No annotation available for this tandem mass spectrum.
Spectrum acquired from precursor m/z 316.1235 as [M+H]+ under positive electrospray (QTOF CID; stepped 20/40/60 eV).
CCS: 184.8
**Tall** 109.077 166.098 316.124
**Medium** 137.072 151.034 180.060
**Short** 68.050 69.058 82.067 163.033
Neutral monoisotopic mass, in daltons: 315.1154. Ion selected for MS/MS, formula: C15H18N5OS+. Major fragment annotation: 180.060 C8H10N3S+, 166.098 C8H12N3O+, 151.034 C7H7N2S+, 137.072 C7H9N2O+, 109.077 C6H9N2+. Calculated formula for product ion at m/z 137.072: C7H9N2O+. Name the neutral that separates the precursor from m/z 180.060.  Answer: C7H8N2O. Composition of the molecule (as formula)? C15H17N5OS. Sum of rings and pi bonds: 10. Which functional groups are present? amide, nitrile, thiophene, pyrazole. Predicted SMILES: Cc1n[nH]c(C)c1CC(=O)N1CCc2c(sc(N)c2C#N)C1.
